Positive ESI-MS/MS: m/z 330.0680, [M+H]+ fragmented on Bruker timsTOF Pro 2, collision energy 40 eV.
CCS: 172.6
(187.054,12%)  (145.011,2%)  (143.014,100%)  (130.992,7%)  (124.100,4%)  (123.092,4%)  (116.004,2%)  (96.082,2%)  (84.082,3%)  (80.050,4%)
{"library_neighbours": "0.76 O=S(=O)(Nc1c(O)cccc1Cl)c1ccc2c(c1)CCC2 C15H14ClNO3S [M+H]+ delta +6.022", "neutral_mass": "329.0601", "formula": "C13H16ClN3O3S", "name": "N-(2-chloro-5-hydroxyphenyl)-1-(2-methylpropyl)-1H-imidazole-4-sulfonamide", "smiles": "c1cc(Cl)c(NS(=O)(=O)c2cn(CC(C)C)cn2)cc1O"}
